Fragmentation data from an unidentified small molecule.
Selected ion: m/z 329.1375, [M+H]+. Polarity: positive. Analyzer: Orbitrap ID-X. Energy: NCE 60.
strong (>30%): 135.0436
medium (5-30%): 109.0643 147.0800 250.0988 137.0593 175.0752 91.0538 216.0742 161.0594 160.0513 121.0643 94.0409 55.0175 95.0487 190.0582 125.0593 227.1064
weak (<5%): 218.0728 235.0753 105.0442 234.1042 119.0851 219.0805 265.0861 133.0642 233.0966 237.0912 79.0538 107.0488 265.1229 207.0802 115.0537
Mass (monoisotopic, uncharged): 328.1311
Annotated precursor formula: C19H21O5+
For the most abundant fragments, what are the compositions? 250.0988 C17H14O2+; 175.0752 C11H11O2+; 161.0594 C10H9O2+; 147.0800 C10H11O+; 137.0593 C8H9O2+; 135.0436 C8H7O2+; 109.0643 C7H9O+; 91.0538 C7H7+
What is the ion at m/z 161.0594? C10H9O2+
Assign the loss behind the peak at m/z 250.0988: C2H7O3
Anything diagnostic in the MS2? 135.0436 = methylenedioxybenzyl or methoxybenzoyl; 91.0538 = benzyl/tropylium
Molecular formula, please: C19H20O5
RDB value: 10
Compound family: Stilbenes
List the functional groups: carboxylic acid, ketone, methoxy, benzene ring
Best-matching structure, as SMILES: COc1ccc(C(=O)C(CCC(=O)O)c2ccc(OC)cc2)cc1
